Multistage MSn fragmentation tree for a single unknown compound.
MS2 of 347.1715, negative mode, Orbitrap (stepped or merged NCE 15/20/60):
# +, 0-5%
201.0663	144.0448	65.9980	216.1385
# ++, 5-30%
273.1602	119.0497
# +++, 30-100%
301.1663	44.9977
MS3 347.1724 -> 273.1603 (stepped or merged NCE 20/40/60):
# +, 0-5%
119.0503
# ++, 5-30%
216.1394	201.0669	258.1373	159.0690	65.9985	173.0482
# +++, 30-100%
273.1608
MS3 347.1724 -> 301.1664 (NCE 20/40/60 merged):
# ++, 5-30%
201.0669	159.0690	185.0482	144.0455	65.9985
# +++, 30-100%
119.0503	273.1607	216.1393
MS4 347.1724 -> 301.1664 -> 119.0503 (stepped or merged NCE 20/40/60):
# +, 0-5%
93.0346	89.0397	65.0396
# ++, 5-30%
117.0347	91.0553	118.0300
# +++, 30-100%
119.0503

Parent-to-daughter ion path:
C17H23N4O4- -(CH2O2)-> C16H21N4O2- -(C8H14N4O)-> C8H7O-
PRECURSOR_TYPE: [M+HCOO]-
Q: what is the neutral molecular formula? C16H22N4O2
What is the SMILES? CC(c1cccc(O)c1)N(C)C(=O)c1cn(C(C)(C)C)nn1
